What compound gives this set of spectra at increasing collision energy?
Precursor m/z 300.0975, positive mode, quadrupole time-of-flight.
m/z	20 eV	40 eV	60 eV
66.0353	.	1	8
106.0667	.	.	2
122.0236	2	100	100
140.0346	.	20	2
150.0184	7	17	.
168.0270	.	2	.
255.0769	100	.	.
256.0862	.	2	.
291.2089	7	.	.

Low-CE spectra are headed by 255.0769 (C14H11N2O3+); high-CE spectra are headed by 122.0236 (C6H4NO2+).
adduct	[M+H]+
fragments	255.0769 C14H11N2O3+; 150.0184 C7H4NO3+; 122.0236 C6H4NO2+
formula	C15H13N3O4
smiles	NC(=O)C(NC(=O)c1ccnc(C(=O)O)c1)c1ccccc1
name	4-{[carbamoyl(phenyl)methyl]carbamoyl}pyridine-2-carboxylic acid
